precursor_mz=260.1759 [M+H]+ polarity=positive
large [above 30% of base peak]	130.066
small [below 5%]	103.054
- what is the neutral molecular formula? C15H21N3O
- Fragment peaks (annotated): 130.066 C9H8N+
- Deduced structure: CN1CCOC(CNCc2cccc3[nH]ccc23)C1
- MS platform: Bruker timsTOF Pro 2
- Which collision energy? 40 eV
- CCS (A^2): 157.2
